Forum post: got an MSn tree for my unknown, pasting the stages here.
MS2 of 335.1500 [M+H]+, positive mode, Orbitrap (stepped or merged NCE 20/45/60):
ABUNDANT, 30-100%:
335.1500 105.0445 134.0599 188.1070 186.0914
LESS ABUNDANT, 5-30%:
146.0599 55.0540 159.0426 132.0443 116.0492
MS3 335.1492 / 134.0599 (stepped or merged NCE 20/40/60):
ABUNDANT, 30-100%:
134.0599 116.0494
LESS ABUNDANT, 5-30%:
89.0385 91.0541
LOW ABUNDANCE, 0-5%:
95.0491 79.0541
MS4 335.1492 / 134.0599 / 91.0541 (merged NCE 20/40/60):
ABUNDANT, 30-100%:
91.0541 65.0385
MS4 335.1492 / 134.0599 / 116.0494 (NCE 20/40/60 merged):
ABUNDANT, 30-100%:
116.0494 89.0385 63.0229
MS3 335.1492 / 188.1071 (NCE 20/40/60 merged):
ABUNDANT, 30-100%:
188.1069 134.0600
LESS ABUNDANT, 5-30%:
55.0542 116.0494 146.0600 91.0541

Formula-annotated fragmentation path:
C19H19N4O2+, minus C11H11N3O gives C8H8NO+, minus CHNO gives C7H7+
C19H19N4O2+, minus C11H11N3O gives C8H8NO+, minus H2O gives C8H6N+
C19H19N4O2+, minus C7H5N3O gives C12H14NO+
1. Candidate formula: C19H18N4O2
2. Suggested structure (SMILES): CC(C)C(c1nc(-c2cccnc2)no1)N1Cc2ccccc2C1=O
